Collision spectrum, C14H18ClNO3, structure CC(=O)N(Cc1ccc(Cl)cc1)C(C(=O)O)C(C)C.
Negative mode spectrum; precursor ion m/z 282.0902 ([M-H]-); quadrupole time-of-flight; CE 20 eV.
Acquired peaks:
| m/z | rel. int. |
|---|---|
| 282.0910 | 51 |
| 240.0805 | 73 |
| 238.1008 | 17 |
| 222.0694 | 20 |
| 194.0750 | 2 |
| 182.0376 | 4 |
| 181.0303 | 3 |
| 139.0314 | 8 |
| 125.0161 | 100 |
| 99.0821 | 27 |
